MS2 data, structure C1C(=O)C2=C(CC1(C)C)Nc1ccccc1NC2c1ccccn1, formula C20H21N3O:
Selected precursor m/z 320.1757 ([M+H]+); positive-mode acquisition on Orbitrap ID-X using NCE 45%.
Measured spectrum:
320.176:48[C20H22N3O+] 302.165:10[C20H20N3+] 241.134:100[C15H17N2O+] 188.107:10 185.071:11[C11H9N2O+] 133.076:13[C8H9N2+] 83.049:18[C5H7O+] 80.049:96[C5H6N+]
